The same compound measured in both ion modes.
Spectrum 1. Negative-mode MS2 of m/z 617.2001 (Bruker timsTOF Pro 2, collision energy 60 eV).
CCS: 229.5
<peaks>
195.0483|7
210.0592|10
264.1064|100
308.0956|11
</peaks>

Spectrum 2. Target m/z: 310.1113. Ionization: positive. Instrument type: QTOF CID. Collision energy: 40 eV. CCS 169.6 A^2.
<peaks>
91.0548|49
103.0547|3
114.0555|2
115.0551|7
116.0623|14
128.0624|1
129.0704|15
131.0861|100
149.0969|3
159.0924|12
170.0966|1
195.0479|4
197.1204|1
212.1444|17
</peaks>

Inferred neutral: 309.1037 from 617.2001 as [2M-H]-, 309.1040 from 310.1113 as [M+H]+
{"formula": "C15H19NO4S", "fragments": "from the [2M-H]- precursor, 308.0956 C15H18NO4S-; 264.1064 C14H18NO2S-; 210.0592 C10H12NO2S-; 195.0483 C10H11O2S-", "name": "1-(5,6,7,8-tetrahydronaphthalene-2-sulfonyl)pyrrolidine-3-carboxylic acid", "smiles": "O=C(O)C1CCN(S(=O)(=O)c2ccc3c(c2)CCCC3)C1"}
